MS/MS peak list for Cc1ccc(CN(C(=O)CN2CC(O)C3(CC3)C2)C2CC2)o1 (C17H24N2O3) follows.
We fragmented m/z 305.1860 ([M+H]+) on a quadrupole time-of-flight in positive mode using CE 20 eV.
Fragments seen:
abundant [over 30%]: m/z 305.1864 [C17H25N2O3+],211.1451 [C11H19N2O2+],193.1341 [C11H17N2O+],95.0493 [C6H7O+]
less abundant [5 to 30%]: m/z 287.1755 [C17H23N2O2+],209.1294 [C11H17N2O2+],126.0918 [C7H12NO+],108.0809 [C7H10N+]
low abundance [up to 5%]: m/z 191.1186 [C11H15N2O+]
